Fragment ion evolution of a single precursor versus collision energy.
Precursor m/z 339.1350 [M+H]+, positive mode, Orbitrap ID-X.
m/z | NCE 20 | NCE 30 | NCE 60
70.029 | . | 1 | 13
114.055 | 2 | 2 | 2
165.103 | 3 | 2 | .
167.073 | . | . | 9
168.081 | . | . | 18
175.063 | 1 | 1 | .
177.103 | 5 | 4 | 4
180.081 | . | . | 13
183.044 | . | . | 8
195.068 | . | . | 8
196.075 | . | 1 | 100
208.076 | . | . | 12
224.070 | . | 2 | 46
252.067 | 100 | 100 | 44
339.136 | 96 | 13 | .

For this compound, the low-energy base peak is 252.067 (C15H10NO3+) and the high-energy base peak is 196.075 (C13H10NO+).
fragments	252.067 C15H10NO3+; 224.070 C14H10NO2+; 208.076 C14H10NO+; 196.075 C13H10NO+; 180.081 C13H10N+; 168.081 C12H10N+; 70.029 C3H4NO+
formula	C19H18N2O4
smiles	CN1C(=O)c2ccccc2Oc2ccc(C(=O)N3CCOCC3)cc21
